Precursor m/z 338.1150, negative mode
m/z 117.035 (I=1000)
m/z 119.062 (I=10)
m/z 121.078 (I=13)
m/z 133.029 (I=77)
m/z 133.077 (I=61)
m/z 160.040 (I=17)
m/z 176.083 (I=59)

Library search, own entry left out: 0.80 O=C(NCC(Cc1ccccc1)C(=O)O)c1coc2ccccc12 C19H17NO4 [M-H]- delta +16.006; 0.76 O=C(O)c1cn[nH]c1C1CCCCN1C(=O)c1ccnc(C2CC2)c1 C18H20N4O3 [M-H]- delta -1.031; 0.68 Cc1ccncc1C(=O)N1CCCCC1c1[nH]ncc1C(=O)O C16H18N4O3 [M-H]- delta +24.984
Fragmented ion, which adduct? [M-H]-
Formula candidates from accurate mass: C10H19ClFN7O3 (+0.2 ppm), C9H19FN7O4P (+0.8 ppm), C11H17N9O2S (-0.9 ppm), C18H17N3O4 (+1.1 ppm), C16H19F2N3OS (+1.7 ppm); 61 CHNOPSFCl formulas within 10 ppm
Anyone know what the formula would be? C18H17N3O4
Ion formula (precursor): C18H16N3O4-
Deduced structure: O=C(O)c1cn[nH]c1C1CCCCN1C(=O)c1coc2ccccc12
Instrument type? Bruker timsTOF Pro 2
Energy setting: 40 eV
Collision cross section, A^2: 177.9
